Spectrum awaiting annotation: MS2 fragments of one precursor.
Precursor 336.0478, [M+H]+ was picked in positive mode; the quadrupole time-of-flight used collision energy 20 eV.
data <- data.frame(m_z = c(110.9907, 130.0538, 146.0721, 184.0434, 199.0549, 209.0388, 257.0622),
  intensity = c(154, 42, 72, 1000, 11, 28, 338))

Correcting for [M+H]+, the parent compound comes out at 336.0478 - 1.0073 = 335.0405 Da.
Elemental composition C14H13N3O3S2 (+2.1 ppm, RDBE 10), picked from 97 formulas within 10 ppm.
Interpretation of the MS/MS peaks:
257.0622 C13H11N3OS+, loss of CH3O2S
184.0434 C8H10NO2S+, loss of C6H4N2OS
146.0721 C8H8N3+, loss of C6H6O3S2
110.9907 C5H3OS+, loss of C9H11N3O2S
Substructures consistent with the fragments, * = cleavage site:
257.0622 *c1cccc(NCc2noc(-c3cccs3)n2)c1
184.0434 *CNc1cccc(S(C)(=O)=O)c1
Identity: 3-methanesulfonyl-N-{[5-(thiophen-2-yl)-1,2,4-oxadiazol-3-yl]methyl}aniline, C14H13N3O3S2, structure CS(=O)(=O)c1cccc(NCc2noc(-c3cccs3)n2)c1.
